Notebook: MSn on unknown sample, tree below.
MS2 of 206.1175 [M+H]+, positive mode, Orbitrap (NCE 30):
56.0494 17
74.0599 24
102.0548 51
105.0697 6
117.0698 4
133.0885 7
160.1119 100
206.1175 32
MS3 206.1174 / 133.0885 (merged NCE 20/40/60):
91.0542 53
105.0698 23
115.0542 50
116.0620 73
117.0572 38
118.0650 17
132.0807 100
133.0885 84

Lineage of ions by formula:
C12H16NO2+, minus C3H5O2 gives C9H11N+
Which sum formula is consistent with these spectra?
C12H15NO2
Suggested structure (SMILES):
CC(C(=O)O)N1CCc2ccccc2C1
